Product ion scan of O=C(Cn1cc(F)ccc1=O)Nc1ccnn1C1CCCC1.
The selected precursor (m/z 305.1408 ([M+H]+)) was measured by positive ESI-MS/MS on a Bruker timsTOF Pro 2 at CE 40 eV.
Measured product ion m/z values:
large:
98.040	126.036	154.030
medium:
84.056
small:
96.025	152.119
